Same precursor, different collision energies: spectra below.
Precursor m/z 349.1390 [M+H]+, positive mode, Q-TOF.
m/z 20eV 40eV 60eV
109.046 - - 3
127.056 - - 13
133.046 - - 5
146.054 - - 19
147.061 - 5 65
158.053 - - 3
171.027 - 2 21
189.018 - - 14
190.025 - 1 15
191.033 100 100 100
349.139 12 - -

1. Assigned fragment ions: 191.033 C11H8FS+, 190.025 C11H7FS+, 189.018 C11H6FS+
2. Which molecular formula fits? C18H21FN2O2S
3. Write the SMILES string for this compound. O=C(CN1CCCC(O)C1)NC(c1ccc(F)cc1)c1cccs1
